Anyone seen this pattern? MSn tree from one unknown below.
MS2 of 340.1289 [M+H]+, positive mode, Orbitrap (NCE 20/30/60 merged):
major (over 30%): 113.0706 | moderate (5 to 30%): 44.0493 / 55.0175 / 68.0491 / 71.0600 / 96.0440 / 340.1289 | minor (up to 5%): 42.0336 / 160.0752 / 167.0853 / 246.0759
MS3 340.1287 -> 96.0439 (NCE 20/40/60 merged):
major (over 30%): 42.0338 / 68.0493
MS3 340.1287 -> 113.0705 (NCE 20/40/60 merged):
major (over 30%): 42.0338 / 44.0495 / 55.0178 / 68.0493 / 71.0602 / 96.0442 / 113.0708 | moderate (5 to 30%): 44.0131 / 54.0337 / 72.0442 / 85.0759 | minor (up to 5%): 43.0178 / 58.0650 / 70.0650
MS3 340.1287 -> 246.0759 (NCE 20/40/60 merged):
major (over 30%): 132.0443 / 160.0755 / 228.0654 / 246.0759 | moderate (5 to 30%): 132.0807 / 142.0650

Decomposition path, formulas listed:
C18H18N3O4+ -(C13H12N2O3)-> C5H6NO+
C18H18N3O4+ -(C13H9NO3)-> C5H9N2O+
1. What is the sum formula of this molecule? C18H17N3O4
2. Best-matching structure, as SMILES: c12cccc3c1n(c(=O)c(C(=O)Nc1onc(C)c1C)c2O)CCC3
